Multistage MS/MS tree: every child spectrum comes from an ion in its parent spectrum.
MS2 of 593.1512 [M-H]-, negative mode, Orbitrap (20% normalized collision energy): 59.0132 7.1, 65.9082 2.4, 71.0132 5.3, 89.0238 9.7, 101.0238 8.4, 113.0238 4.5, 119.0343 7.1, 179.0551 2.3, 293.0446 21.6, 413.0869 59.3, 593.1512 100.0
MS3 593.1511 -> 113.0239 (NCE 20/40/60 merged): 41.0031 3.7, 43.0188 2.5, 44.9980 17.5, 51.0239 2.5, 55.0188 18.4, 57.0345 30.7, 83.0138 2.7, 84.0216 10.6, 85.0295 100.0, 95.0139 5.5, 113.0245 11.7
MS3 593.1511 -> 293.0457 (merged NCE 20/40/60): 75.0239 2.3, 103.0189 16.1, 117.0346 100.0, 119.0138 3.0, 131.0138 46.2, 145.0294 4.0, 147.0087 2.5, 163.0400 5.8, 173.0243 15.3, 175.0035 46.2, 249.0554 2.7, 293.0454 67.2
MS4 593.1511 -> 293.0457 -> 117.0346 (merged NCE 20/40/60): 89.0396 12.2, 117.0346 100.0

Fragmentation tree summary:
C27H29O15- -(C22H24O12)-> C5H5O3-
C27H29O15- -(C10H20O10)-> C17H9O5-
FORMULA	C27H30O15
CLASS	Flavonoids
SMILES	O=c1cc(-c2ccc(O)cc2)oc2cc(O)c(C3OC(CO)C(O)C(O)C3OC3OC(CO)C(O)C(O)C3O)c(O)c12
NAME	Meloside A
